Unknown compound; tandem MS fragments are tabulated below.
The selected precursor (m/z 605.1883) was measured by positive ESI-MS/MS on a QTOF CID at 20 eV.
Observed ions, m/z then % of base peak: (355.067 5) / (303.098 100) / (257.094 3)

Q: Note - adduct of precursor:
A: [2M+H]+
Q: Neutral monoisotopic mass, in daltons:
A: 302.0903
Q: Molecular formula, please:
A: C15H14N2O5
Q: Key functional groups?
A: carboxylic acid, amide, imide, benzene ring, pyrrolidine
Q: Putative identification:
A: (2S)-1-(2-methyl-1,3-dioxo-2,3-dihydro-1H-isoindole-5-carbonyl)pyrrolidine-2-carboxylic acid
Q: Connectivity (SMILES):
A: CN1C(=O)c2ccc(C(=O)N3CCCC3C(=O)O)cc2C1=O
